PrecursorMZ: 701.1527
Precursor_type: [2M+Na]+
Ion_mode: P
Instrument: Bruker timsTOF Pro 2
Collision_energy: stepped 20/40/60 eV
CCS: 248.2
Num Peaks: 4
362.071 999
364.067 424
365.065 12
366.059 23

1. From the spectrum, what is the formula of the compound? C15H18ClN3O2S
2. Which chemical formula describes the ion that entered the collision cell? C30H36Cl2N6NaO4S2+
